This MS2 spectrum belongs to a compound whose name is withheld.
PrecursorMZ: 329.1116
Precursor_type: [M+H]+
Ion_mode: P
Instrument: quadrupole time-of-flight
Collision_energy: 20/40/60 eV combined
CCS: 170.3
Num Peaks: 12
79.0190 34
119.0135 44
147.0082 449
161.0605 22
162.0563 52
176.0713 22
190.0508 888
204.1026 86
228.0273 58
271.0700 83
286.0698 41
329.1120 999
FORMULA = C15H15F3N2O3
SMILES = C=CCN(CC(F)(F)F)C(=O)c1ccc2c(c1)C(=O)NCCO2
